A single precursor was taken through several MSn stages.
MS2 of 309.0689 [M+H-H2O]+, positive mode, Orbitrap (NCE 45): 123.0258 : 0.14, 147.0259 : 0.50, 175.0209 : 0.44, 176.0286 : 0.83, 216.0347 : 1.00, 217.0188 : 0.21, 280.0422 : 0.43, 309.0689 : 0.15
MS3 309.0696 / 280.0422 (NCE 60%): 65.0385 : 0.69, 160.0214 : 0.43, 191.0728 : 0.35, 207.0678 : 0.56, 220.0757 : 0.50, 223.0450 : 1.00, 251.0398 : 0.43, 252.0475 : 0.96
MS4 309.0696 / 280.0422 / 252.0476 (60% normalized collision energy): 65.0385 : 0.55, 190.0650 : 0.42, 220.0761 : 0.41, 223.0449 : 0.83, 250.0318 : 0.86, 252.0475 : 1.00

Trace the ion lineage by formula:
C17H13N2O2S+, minus CH3N gives C16H10NO2S+, minus CO gives C15H10NOS+
Q: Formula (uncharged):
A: C17H14N2O3S
Q: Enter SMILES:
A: OC(CNc1nc2ccccc2o1)c1ccc(-c2ccco2)s1
